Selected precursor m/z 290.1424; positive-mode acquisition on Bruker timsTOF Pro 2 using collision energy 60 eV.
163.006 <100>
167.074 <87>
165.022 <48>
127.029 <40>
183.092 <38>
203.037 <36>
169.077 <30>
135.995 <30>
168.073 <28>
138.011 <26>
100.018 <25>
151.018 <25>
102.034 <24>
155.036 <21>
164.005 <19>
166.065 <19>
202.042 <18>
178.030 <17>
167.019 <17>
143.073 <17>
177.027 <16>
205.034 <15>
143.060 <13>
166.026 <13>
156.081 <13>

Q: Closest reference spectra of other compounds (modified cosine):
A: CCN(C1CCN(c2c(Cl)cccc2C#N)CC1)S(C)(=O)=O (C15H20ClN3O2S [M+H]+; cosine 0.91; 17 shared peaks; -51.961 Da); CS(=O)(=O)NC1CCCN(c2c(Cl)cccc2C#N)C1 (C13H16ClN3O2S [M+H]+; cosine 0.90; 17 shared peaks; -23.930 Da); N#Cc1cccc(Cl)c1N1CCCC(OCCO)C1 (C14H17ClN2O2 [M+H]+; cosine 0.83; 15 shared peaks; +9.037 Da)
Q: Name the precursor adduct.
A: [M+H]+
Q: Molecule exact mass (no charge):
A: 289.1346
Q: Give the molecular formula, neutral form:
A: C16H20ClN3
Q: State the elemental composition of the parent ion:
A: C16H21ClN3+
Q: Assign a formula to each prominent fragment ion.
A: 183.092 C12H11N2+, 167.074 C12H9N+, 165.022 C8H6ClN2+, 163.006 C8H4ClN2+, 127.029 C8H3N2+
Q: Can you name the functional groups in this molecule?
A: tertiary amine; aniline nitrogen; nitrile; benzene ring; piperidine; pyrrolidine; aryl chloride
Q: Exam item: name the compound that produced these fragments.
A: 3-chloro-2-[4-(pyrrolidin-1-yl)piperidin-1-yl]benzonitrile
Q: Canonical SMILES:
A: N#Cc1cccc(Cl)c1N1CCC(N2CCCC2)CC1
